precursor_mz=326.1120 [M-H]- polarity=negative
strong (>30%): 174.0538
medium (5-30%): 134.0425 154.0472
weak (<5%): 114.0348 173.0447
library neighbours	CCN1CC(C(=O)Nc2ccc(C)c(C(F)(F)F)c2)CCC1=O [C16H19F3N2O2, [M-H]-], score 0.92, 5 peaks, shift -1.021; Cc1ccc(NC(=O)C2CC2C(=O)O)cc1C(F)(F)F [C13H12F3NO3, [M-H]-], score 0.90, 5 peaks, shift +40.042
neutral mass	327.1195
candidate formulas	C15H16F3N3O2 (-0.6 ppm), C17H20ClF2NO (-2.7 ppm), C10H19F6N3S (-3.4 ppm), C21H14FN3 (+6.4 ppm), C15H19F2N3OS (-7.4 ppm); 50 CHNOPSFCl formulas within 10 ppm
formula	C15H16F3N3O2
precursor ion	C15H15F3N3O2-
fragments	174.0538 C8H7F3N-, 154.0472 C8H6F2N-, 114.0348 C8H4N-
rdbe	8
groups	amide, benzene ring, trifluoromethyl
smiles	Cc1noc(CCCC(=O)Nc2ccc(C)c(C(F)(F)F)c2)n1
instrument	Bruker timsTOF Pro 2
collision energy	60 eV
ccs	191.0
